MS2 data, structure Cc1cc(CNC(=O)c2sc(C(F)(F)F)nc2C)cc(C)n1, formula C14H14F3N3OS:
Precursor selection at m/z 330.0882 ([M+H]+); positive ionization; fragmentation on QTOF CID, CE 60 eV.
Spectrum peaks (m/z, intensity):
+++ (above 30% of base peak): m/z 121.0885 / 108.0814 / 120.0813
++ (5-30%): m/z 135.0923 / 106.0657 / 193.9891 / 107.0730 / 77.0395 / 79.0551 / 165.9943
+ (below 5%): m/z 94.0656 / 163.0873
CCS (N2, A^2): 179.6
